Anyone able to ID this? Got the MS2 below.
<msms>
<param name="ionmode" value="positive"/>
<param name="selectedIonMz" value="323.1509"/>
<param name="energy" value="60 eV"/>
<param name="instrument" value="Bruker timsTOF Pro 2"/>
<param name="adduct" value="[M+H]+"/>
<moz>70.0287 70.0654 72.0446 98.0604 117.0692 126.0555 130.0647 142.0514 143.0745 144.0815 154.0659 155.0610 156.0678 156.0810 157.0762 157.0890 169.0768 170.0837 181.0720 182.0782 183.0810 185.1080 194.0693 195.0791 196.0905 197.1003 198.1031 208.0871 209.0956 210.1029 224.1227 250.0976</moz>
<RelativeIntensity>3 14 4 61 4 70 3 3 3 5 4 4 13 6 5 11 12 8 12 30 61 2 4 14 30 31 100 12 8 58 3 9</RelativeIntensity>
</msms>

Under [M+H]+, neutral M equals 323.1509 - 1.0073 = 322.1436 Da.
Formula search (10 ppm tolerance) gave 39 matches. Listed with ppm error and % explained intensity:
C9H20FN8O2P +1.7 ppm, 97%
C18H18N4O2 +2.0 ppm, 94%
C10H22N6O4S +4.0 ppm, 92%
C11H15FN10O +6.8 ppm, 89%
Tied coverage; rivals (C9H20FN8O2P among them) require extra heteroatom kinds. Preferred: C18H18N4O2, +2.0 ppm, RDBE 12.
Reading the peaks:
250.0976 C15H12N3O+, loss of C3H7NO
210.1029 C13H12N3+, loss of C5H7NO2
208.0871 C13H10N3+, loss of C5H9NO2
198.1031 C12H12N3+, loss of C6H7NO2
169.0768 C11H9N2+, loss of C7H10N2O2
157.0890 C11H11N+, loss of C7H8N3O2
126.0555 C6H8NO2+, loss of C12H11N3
98.0604 C5H8NO+, loss of C13H11N3O
70.0654 C4H8N+, loss of C14H11N3O2; pyrrolinium (proline/pyrrolidine immonium)
Putative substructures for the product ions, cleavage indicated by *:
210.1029 *CNc1c(C#N)cnc2c(C)cc(C)cc12
208.0871 *CNc1c(C#N)cnc2c(C)cc(C)cc12
198.1031 *Nc1c(C#N)cnc2c(C)cc(C)cc12
169.0768 *Nc1c(*)cnc2c(C)cc(C)cc12
Result: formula C18H18N4O2, SMILES C1CC(=O)N(CCNc2c(C#N)cnc3c(C)cc(C)cc23)C1=O
